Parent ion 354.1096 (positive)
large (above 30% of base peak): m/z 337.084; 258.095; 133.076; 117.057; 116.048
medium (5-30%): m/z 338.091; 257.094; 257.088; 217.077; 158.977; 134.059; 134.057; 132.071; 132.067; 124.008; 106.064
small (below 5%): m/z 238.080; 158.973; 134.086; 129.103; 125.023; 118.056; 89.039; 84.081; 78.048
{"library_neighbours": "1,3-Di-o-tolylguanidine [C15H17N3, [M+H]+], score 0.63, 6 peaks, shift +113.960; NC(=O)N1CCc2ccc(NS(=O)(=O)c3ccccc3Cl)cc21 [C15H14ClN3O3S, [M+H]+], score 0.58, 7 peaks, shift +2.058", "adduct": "[M+NH4]+", "formula": "C13H15F3N2O3S", "smiles": "c12c(NC(=O)CCC(F)(F)F)cccc1N(S(C)(=O)=O)CC2", "instrument": "Bruker timsTOF Pro 2", "collision_energy": "stepped 20/40/60 eV", "ccs": "170.3"}
